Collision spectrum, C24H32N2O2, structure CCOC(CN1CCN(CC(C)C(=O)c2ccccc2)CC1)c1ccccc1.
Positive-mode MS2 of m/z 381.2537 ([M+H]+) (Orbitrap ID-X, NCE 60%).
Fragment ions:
| m/z | rel. int. | ion |
|---|---|---|
| 56.0492 | 153 | C3H6N+ |
| 70.0648 | 232 | C4H8N+ |
| 97.0757 | 999 | C5H9N2+ |
| 98.0835 | 151 | C5H10N2+ |
| 103.0539 | 75 | C8H7+ |
| 105.0332 | 249 | C7H5O+ |
| 105.0695 | 301 | C8H9+ |
| 201.1386 | 126 | C13H17N2+ |
